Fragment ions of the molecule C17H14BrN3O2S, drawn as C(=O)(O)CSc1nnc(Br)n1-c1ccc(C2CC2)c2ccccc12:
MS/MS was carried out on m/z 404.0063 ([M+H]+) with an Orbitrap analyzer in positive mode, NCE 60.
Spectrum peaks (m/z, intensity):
30-100% at m/z 105.929, 132.940, 167.086.
5-30% at m/z 165.070, 221.108, 166.078, 219.092, 180.081.
